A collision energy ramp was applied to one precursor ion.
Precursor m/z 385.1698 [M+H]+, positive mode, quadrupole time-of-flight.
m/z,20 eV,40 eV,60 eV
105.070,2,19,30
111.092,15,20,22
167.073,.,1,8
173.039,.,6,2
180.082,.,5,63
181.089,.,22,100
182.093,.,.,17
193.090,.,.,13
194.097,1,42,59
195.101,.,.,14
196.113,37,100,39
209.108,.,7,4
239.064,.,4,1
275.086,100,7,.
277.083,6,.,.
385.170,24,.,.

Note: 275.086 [C14H15N2O2S+] is the top peak at low CE, replaced by 181.089 [C13H11N+] once the energy is high.
{"fragments": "275.086 C14H15N2O2S+, 196.113 C14H14N+, 194.097 C14H12N+, 193.090 C14H11N+, 181.089 C13H11N+, 180.082 C13H10N+, 111.092 C6H11N2+, 105.070 C8H9+", "formula": "C20H24N4O2S", "smiles": "Cc1ccc(CC(NS(=O)(=O)c2c(C)nn(C)c2C)c2ccccn2)cc1"}
